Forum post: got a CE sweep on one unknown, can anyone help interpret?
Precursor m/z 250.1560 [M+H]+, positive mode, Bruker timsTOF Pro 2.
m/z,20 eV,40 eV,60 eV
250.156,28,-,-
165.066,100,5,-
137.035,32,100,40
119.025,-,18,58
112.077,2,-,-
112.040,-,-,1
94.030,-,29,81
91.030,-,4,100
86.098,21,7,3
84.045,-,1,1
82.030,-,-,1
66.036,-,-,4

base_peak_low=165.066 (C8H9N2O2+); base_peak_high=91.030 (C5H3N2+)
1. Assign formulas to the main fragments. 165.066 C8H9N2O2+; 137.035 C6H5N2O2+; 119.025 C6H3N2O+; 94.030 C5H4NO+; 91.030 C5H3N2+; 86.098 C5H12N+
2. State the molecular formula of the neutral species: C13H19N3O2
3. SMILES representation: CCOc1cccc(NC(=O)N(CC)C2CC2)n1
